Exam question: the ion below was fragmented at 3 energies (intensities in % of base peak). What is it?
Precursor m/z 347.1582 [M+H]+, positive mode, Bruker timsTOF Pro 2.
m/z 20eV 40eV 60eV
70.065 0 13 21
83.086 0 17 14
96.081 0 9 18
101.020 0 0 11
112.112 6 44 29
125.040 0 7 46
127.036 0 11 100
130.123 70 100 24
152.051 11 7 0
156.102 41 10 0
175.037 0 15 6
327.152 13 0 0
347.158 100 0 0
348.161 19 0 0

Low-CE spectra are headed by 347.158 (C16H22F3N2O3+); high-CE spectra are headed by 127.036 (C7H5F2+).
Fragments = 327.152 C16H21F2N2O3+; 175.037 C8H6F3O+; 156.102 C8H14NO2+; 152.051 C8H7FNO+; 130.123 C7H16NO+; 127.036 C7H5F2+; 125.040 C7H6FO+; 112.112 C7H14N+
Formula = C16H21F3N2O3
Smiles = C(=O)(NCc1c(F)cccc1OC(F)F)N1CCC(C)(CO)CC1
